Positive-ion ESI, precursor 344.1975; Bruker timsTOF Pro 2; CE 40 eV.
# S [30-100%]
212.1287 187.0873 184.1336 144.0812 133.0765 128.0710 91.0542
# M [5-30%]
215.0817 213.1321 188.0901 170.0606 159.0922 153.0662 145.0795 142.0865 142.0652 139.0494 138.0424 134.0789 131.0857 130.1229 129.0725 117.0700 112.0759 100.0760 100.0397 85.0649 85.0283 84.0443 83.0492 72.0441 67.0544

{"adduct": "[M+H]+", "formula": "C19H25N3O3", "smiles": "CCN(CC1CCOC1)C(=O)CCc1nc(-c2ccc(C)cc2)no1"}
